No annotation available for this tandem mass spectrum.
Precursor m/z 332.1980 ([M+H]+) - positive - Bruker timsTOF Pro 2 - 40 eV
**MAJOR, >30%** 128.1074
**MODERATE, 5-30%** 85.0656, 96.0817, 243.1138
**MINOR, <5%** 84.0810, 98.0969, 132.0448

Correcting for [M+H]+, the parent compound comes out at 332.1980 - 1.0073 = 331.1907 Da.
Candidates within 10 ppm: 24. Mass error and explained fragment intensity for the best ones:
C11H25N9OS +1.3 ppm, 97%
C16H30NO4P -1.6 ppm, 97%
C17H30ClNO3 -2.1 ppm, 97%
C18H25N3O3 +3.4 ppm, 100%
C18H25N3O3 accounts for the largest share of fragment intensity and is selected (+3.4 ppm, RDBE 8).
Key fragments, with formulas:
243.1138 C14H15N2O2+, loss of C4H11NO
132.0448 C8H6NO+, loss of C10H20N2O2
128.1074 C7H14NO+, loss of C11H12N2O2
96.0817 C6H10N+, loss of C12H16N2O3
85.0656 C5H9O+, loss of C13H17N3O2
Which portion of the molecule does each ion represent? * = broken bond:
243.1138 *C(=O)c1ccccc1NC(=O)CN1CCC(*)CC1
132.0448 *CC(=O)Nc1ccccc1*
128.1074 *CN1CCC(OC)CC1
96.0817 *CN1CCC(*)CC1
We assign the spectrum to N-cyclopropyl-2-[2-(4-methoxypiperidin-1-yl)acetamido]benzamide, formula C18H25N3O3, SMILES COC1CCN(CC(=O)Nc2ccccc2C(=O)NC2CC2)CC1.
